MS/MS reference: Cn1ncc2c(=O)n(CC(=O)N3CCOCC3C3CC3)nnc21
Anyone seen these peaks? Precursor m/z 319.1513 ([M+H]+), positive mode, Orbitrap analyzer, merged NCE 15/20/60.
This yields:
strong (>30%): 109.0397 136.0507 235.0936
medium (5-30%): 44.0496 54.0340 72.0443 81.0211 81.0449 82.0289 108.0560 128.1068 164.0449 164.0571 180.0768 192.0514 319.1517
